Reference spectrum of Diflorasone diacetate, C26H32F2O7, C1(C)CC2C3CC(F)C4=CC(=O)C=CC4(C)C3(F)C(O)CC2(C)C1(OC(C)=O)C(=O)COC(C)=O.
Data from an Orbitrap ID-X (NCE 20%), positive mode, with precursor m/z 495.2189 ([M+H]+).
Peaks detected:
| m/z | rel. int. | ion |
|---|---|---|
| 43.0176 | 273 | C2H3O+ |
| 61.0280 | 126 | C2H5O2+ |
| 101.0229 | 999 | C4H5O3+ |
| 121.0645 | 284 | C8H9O+ |
| 135.0801 | 175 | C9H11O+ |
| 161.0958 | 188 | C11H13O+ |
| 171.0804 | 160 |  |
| 261.1263 | 167 |  |
| 273.1282 | 139 | C17H18FO2+ |
| 275.1426 | 367 |  |
| 277.1585 | 316 |  |
| 279.1378 | 552 |  |
| 289.1586 | 568 |  |
| 293.1526 | 189 |  |
| 297.1643 | 188 |  |
| 299.1431 | 420 |  |
| 307.1692 | 290 |  |
| 317.1532 | 793 |  |
| 335.1641 | 313 |  |
| 337.1573 | 131 |  |
